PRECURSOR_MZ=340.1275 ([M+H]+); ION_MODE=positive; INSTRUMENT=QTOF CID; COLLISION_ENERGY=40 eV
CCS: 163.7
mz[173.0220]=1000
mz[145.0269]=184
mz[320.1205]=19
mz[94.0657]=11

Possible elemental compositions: C11H22FN5O2S2 (+1.0 ppm), C13H17F4N3O3 (-1.1 ppm), C16H16F3N3O2 (+2.2 ppm); 64 CHNOPSFCl formulas within 10 ppm. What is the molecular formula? C16H16F3N3O2. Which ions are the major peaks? 173.0220 C8H4F3O+, 145.0269 C7H4F3+. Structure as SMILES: C1CCC(c2nc(C)no2)CN1C(=O)c1ccccc1C(F)(F)F.
